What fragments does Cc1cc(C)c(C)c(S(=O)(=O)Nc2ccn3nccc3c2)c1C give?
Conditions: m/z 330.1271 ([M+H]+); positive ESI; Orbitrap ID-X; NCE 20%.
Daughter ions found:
mass_to_charge=330.127 rel=1000
mass_to_charge=133.063 rel=218
mass_to_charge=132.055 rel=24
